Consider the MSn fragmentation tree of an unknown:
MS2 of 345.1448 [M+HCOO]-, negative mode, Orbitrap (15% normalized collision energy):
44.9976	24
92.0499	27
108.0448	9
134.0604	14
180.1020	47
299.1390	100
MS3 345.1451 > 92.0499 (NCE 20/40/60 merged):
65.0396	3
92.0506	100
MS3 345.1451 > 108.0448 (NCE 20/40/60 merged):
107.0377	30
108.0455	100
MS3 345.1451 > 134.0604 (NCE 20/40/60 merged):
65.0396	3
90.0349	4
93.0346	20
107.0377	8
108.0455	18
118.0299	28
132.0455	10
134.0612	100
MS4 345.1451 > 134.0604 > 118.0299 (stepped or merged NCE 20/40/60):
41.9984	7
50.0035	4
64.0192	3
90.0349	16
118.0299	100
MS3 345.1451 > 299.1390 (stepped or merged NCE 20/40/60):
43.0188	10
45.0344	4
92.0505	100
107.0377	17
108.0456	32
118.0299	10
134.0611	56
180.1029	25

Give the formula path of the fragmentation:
C18H21N2O5- -(C12H15NO5)-> C6H6N-
C18H21N2O5- -(C12H15NO4)-> C6H6NO-
C18H21N2O5- -(C10H13NO4)-> C8H8NO- -(CH4)-> C7H4NO-
C18H21N2O5- -(CH2O2)-> C17H19N2O3-
FORMULA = C17H20N2O3
SMILES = c1ccccc1NC(=O)Nc1ccccc1OCCOCC
